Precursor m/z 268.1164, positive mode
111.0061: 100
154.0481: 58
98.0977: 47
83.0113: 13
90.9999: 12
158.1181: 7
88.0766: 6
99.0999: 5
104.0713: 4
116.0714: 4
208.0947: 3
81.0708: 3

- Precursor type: [M+H]+
- Formulas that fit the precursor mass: C11H16F3NO3 (+3.4 ppm), C17H17NS (+3.6 ppm), C9H21N3O2S2 (+6.0 ppm), C14H15F2NO2 (+7.6 ppm); 14 CHNOPSFCl formulas within 10 ppm
- Elemental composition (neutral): C11H16F3NO3
- Label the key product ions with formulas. 154.0481 C5H7F3NO+, 111.0061 C3H2F3O+, 98.0977 C6H12N+
- Give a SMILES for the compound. FC(F)(F)CC(=O)N(C1CCC1)C(C)C(=O)OC
- Instrument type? Bruker timsTOF Pro 2
- Collision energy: 40 eV
- CCS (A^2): 150.2
